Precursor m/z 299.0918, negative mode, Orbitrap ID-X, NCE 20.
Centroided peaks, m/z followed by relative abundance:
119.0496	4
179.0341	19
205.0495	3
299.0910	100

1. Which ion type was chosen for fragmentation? [M-H]-
2. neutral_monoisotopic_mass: 300.0998
3. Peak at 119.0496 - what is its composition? C8H7O-
4. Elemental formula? C17H16O5
5. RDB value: 10
6. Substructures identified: ketone; phenol; benzene ring
7. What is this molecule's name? Farrerol
8. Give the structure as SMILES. Cc1c(O)c(C)c2c(c1O)C(=O)CC(c1ccc(O)cc1)O2
9. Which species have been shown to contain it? Rhododendron dauricum, Rhododendron farrerae, Bauhinia glauca, Rhododendron spinuliferum and 1 more
